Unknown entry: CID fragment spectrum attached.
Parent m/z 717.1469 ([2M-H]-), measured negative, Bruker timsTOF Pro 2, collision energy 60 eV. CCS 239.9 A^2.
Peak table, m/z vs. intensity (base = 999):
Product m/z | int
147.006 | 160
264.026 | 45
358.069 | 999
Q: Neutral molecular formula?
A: C19H12F3NO3
Q: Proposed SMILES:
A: O=C(Nc1ccccc1Oc1ccccc1)c1cc(F)c(F)c(O)c1F
